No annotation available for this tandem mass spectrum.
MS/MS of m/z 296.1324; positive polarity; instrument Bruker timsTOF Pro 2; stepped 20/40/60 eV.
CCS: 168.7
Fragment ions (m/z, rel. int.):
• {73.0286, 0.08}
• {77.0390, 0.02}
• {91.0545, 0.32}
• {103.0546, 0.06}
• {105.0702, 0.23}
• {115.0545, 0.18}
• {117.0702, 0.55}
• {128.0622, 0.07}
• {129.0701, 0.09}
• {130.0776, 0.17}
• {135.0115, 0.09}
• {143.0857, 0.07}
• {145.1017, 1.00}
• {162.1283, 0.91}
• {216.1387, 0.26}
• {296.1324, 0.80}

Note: [M+H]+ assumed; M = 296.1324 - 1.0073 = 295.1251 Da.
10 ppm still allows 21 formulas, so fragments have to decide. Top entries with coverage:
C13H15F2N5O +2.2 ppm, 92%
C15H21NO3S +3.1 ppm, 100%
C16H14FN5 +6.1 ppm, 90%
C12H17N5O4 -9.9 ppm, 91%
Selected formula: C15H21NO3S (error +3.1 ppm, RDBE 6).
Product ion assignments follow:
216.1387 C14H18NO+, loss of CH4O2S
162.1283 C11H16N+, loss of C4H6O3S
145.1017 C11H13+, loss of C4H9NO3S
117.0702 C9H9+, loss of C6H13NO3S
115.0545 C9H7+, loss of C6H15NO3S
105.0702 C8H9+, loss of C7H13NO3S
91.0545 C7H7+, loss of C8H15NO3S; benzyl/tropylium
Pieces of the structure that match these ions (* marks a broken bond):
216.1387 *CCC(=O)N1CCc2ccccc2C1CC
162.1283 *N1CCc2ccccc2C1CC
145.1017 *CCc1ccccc1C(*)CC
117.0702 *c1ccccc1C(*)CC
Taken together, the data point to 1-(1-ethyl-1,2,3,4-tetrahydroisoquinolin-2-yl)-3-methanesulfonylpropan-1-one (C15H21NO3S; CCC1c2ccccc2CCN1C(=O)CCS(C)(=O)=O).
